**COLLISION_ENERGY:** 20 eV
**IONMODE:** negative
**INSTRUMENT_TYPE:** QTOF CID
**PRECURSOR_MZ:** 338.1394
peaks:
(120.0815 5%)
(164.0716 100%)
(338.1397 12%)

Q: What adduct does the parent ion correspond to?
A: [M-H]-
Q: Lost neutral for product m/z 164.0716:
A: C11H10O2
Q: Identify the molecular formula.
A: C20H21NO4
Q: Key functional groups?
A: carboxylic acid, amide, benzene ring
Q: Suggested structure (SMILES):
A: Cc1cc2c(cc1C)C(C(=O)Nc1cc(C(=O)O)c(C)cc1C)CO2
